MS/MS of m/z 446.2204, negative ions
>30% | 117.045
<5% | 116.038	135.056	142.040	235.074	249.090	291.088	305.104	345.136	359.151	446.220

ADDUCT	[M-H]-
FORMULA	C25H29N5O3
PRECURSOR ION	C25H28N5O3-
FRAGMENTS	117.045 C7H5N2-
GROUPS	amide, tertiary amine, benzene ring, piperidine, morpholine, imidazole
SMILES	O=C(Nc1cccc(C(=O)N2CCCC(CN3CCOCC3)C2)c1)c1ccc2nc[nH]c2c1
INSTRUMENT	Orbitrap ID-X
COLLISION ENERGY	NCE 60
